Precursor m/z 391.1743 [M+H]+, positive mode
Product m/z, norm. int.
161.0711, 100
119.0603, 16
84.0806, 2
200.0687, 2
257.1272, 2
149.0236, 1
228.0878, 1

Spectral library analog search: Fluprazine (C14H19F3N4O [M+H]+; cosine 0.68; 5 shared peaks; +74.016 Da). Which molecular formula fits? C20H21F3N4O. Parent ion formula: C20H22F3N4O+. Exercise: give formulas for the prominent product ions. 161.0711 C9H9N2O+; 119.0603 C7H7N2+. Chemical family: Diazinanes / Piperazines. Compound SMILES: O=c1[nH]c2ccccc2n1CCN1CCN(c2cccc(C(F)(F)F)c2)CC1. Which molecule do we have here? Flibanserin. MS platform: Orbitrap ID-X. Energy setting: 45% (normalized).
